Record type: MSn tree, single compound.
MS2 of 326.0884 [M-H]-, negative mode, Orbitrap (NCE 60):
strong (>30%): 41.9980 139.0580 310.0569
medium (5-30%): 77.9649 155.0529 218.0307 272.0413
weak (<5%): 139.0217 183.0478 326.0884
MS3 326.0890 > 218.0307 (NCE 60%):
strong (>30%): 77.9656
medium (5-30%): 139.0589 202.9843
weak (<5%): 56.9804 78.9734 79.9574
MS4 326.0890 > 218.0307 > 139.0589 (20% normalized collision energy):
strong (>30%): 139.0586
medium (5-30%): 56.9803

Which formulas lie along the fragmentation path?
C15H20NO3S2- -(C7H8O)-> C8H12NO2S2- -(HNO2S)-> C8H11S-
Formula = C15H21NO3S2
Smiles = s1c(C(C)(C)C)ccc1S(=O)(=O)NC(=O)C1CC=CCC1
